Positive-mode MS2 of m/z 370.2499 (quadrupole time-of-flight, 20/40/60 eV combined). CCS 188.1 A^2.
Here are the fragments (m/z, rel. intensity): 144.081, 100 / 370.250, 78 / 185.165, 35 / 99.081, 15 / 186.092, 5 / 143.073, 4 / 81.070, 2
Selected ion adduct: [M+H]+. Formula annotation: C22H31N3O2. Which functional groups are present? amide; tertiary amine; benzene ring; indole; piperazine. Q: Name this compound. 3-(5-methyl-1H-indol-3-yl)-1-{4-[(oxan-4-yl)methyl]piperazin-1-yl}propan-1-one. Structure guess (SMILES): Cc1ccc2[nH]cc(CCC(=O)N3CCN(CC4CCOCC4)CC3)c2c1.
